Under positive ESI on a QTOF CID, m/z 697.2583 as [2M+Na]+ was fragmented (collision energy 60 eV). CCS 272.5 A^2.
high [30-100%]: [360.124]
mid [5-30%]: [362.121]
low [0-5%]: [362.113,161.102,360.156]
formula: C17H23NO4S
groups: amide; sulfone; methoxy; benzene ring
smiles: COc1cc(C2(C(=O)NCC3CCS(=O)(=O)C3)CC2)ccc1C
